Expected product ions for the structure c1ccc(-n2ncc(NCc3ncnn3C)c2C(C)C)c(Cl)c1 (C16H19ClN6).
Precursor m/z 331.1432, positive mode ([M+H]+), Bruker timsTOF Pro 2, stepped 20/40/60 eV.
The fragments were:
>30%: [248.096 [C13H15ClN3+]	331.144 [C16H20ClN6+]]
5-30%: [84.056 [C3H6N3+]	94.066 [C6H8N+]	111.000 [C6H4Cl+]	121.077 [C7H9N2+]	138.012	152.027	171.093	180.059	183.084	198.103 [C12H12N3+]	206.050 [C10H9ClN3+]	219.070 [C12H12ClN2+]	220.067 [C11H11ClN3+]	235.088 [C12H14ClN3+]]
<5%: [144.081	181.073	231.069 [C13H12ClN2+]	233.072 [C12H12ClN3+]]
CCS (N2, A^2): 178.0
